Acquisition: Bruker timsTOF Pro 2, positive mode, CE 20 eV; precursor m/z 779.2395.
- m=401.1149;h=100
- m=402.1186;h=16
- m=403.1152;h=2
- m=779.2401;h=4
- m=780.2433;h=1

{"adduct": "[2M+Na]+", "formula": "C18H22N2O5S", "precursor_ion": "C36H44N4NaO10S2+"}
